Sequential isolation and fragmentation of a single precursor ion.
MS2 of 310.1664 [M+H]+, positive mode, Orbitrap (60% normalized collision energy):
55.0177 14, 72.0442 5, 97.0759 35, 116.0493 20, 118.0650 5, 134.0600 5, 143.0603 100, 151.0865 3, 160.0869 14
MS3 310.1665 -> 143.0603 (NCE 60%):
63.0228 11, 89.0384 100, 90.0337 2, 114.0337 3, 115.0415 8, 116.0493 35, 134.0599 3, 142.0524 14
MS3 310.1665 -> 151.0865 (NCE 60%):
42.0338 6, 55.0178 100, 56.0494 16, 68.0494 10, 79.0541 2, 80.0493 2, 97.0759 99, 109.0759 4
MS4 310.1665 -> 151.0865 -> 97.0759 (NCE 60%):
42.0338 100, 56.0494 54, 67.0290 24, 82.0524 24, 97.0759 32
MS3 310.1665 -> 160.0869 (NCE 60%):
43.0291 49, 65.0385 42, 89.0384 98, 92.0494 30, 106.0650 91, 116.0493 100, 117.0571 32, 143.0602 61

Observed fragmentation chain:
C17H20N5O+ -(C8H13N3O)-> C9H7N2+
C17H20N5O+ -(C9H9N3)-> C8H11N2O+ -(C3H2O)-> C5H9N2+
C17H20N5O+ -(C8H10N2O)-> C9H10N3+
1. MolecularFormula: C17H19N5O
2. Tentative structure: c1[nH]c2ccccc2c1C=NNC(=O)CCn1nc(C)cc1C
